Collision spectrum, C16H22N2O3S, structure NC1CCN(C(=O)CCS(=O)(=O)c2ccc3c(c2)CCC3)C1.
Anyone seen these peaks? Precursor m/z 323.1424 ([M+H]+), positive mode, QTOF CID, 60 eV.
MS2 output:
over 30%: 70.065 [C4H8N+], 115.055 [C9H7+], 116.063 [C9H8+], 165.037 [C9H9OS+]
5 to 30%: 87.092 [C4H11N2+], 91.055 [C7H7+], 97.011 [C5H5S+], 103.055 [C8H7+], 137.044 [C8H9S+], 147.027 [C9H7S+], 147.031
up to 5%: 93.068, 93.072, 135.026 [C8H7S+], 141.103 [C7H13N2O+]
CCS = 180.2
